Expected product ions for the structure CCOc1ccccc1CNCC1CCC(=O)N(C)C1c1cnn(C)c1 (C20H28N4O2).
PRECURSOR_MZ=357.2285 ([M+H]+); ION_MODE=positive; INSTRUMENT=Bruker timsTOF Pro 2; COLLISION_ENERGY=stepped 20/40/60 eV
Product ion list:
dominant (> 30 %): 91.0549; 135.0816 | intermediate (5–30 %): 107.0499; 107.0864; 164.1078; 194.1294 | minor (≤ 5 %): 77.0389; 79.0546; 115.0548; 117.0706; 121.0768; 357.2283
Collision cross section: 186.7
